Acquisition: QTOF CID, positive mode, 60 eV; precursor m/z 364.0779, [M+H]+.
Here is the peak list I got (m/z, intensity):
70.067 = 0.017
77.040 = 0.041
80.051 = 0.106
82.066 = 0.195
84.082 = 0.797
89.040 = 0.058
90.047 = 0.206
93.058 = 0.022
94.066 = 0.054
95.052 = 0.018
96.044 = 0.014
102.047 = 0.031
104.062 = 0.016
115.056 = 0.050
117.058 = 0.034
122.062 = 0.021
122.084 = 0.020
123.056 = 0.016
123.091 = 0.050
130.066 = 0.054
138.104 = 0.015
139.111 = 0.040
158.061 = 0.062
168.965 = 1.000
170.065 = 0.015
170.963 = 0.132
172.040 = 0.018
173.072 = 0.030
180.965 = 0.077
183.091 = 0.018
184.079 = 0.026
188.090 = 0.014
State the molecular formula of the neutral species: C15H18BrN5O
Note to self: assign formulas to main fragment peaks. 168.965 C7H6Br+; 117.058 C8H7N+; 90.047 C7H6+; 89.040 C7H5+; 84.082 C5H10N+; 82.066 C5H8N+; 77.040 C6H5+
Are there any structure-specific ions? 84.082 = tetrahydropyridinium (piperidine type), 77.040 = phenyl
Q: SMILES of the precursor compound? O=C(NCc1ccccc1Br)c1cn(C2CCNCC2)nn1
Known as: N-[(2-bromophenyl)methyl]-1-(piperidin-4-yl)-1H-1,2,3-triazole-4-carboxamide
